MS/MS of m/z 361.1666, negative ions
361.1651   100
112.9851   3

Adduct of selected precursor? [M-H]-
Based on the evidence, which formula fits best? C21H22N4O2
What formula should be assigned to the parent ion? C21H21N4O2-
Which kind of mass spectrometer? Orbitrap ID-X
CE: 20% (normalized)
